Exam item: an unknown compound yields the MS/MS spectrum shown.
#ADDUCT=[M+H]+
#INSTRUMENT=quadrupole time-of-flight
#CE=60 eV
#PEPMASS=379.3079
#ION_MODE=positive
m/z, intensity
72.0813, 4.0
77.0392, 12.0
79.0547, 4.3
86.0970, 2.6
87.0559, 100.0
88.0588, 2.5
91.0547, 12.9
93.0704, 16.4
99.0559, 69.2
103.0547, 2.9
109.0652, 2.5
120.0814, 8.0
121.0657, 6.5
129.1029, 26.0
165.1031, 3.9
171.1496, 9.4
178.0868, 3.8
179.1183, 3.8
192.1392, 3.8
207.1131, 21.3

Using [M+H]+, the arithmetic 379.3079 - 1.0073 gives 378.3006 Da for M.
Neutral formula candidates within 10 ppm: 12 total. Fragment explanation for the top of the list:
C18H39FN4O3 0.0 ppm, 45%
C19H43N2O3P -1.3 ppm, 45%
C21H38N4O2 +3.0 ppm, 99%
C18H42N4O2S -5.9 ppm, 45%
C14H35FN10O +7.1 ppm, 74%
The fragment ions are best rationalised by C21H38N4O2 (delta +3.0 ppm, RDBE 5).
Observed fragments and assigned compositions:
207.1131 C11H15N2O2+, loss of C10H24N2
171.1496 C9H19N2O+, loss of C12H20N2O
129.1029 C6H13N2O+, loss of C15H26N2O
120.0814 C8H10N+, loss of C13H29N3O2
99.0559 C4H7N2O+, loss of C17H32N2O
93.0704 C7H9+, loss of C14H30N4O2
91.0547 C7H7+, loss of C14H32N4O2
87.0559 C3H7N2O+, loss of C18H32N2O
77.0392 C6H5+, loss of C15H34N4O2
Fragmentation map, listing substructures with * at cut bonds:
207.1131 *CCNC(=O)N1CCC2(CC1)CC2C(*)=O
171.1496 *C(=O)NCCN(C(C)C)C(C)C
Taken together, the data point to CC(C)N(CCNC(=O)N1CCC2(CC1)CC2C(=O)N(C)C1CC1)C(C)C (C21H38N4O2).
Chiral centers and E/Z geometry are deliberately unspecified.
